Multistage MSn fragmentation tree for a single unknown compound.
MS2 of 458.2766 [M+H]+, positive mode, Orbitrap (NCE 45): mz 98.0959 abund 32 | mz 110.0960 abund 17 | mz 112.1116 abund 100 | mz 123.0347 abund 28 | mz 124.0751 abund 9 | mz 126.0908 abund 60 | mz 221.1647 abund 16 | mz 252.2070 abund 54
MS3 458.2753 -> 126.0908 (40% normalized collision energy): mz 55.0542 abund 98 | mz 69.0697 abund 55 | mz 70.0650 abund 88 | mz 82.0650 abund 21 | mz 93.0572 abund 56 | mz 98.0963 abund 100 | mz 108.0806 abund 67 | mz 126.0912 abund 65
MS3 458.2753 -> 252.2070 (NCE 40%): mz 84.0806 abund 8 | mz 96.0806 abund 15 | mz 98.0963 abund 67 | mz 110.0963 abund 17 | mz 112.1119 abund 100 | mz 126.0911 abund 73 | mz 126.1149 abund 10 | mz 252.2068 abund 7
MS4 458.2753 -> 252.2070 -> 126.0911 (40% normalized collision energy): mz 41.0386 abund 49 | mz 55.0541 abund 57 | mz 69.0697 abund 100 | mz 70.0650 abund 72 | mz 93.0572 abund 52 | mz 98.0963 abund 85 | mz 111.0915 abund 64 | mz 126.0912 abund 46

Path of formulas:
C24H36N5O4+ -(C17H24N4O3)-> C7H12NO+
C24H36N5O4+ -(C10H10N2O3)-> C14H26N3O+ -(C7H14N2)-> C7H12NO+
Q: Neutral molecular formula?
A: C24H35N5O4
Q: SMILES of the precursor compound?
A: CCN1CCCC1CNC(=O)C1CCN(Cc2nc(-c3ccc(OC)c(OC)c3)no2)CC1
